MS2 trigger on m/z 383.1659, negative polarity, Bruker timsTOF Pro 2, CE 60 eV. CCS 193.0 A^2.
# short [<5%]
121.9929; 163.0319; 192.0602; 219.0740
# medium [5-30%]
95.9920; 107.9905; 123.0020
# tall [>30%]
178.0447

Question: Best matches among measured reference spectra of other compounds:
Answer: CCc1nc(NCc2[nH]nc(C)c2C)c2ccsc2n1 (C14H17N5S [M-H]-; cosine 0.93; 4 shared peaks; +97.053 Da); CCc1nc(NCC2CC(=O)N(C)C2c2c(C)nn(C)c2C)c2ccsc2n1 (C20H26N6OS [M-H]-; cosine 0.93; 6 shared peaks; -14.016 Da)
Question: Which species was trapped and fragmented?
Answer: [M-H]-
Question: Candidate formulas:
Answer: C19H24N6OS (-0.1 ppm), C16H30F2N2O2S2 (+3.9 ppm), C19H21FN6O2 (+5.7 ppm); 89 CHNOPSFCl formulas within 10 ppm
Question: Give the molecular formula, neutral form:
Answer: C19H24N6OS
Question: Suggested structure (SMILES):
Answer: CCc1nc(NCC2CC(=O)N(C)C2c2cnn(C)c2C)c2ccsc2n1
